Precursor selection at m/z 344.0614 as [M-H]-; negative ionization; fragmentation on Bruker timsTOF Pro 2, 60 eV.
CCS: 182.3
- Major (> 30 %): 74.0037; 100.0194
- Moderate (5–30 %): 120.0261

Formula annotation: C17H13ClFN3O2. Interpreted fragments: 120.0261 C7H3FN-; 100.0194 C7H2N-. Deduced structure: c1cc(NC(=O)c2ccc(F)c(C#N)c2)cc(Cl)c1C(=O)N(C)C.
